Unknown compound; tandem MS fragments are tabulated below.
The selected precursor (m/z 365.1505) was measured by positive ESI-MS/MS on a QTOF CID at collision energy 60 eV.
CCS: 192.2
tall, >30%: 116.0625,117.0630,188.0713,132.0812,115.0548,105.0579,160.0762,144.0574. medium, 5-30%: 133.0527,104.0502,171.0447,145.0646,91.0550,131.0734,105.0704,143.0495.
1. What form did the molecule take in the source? [M+H]+
2. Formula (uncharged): C21H20N2O4
3. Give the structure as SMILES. O=C1CCCc2cc(C(=O)N3CCc4ccccc4C3C(=O)O)ccc2N1
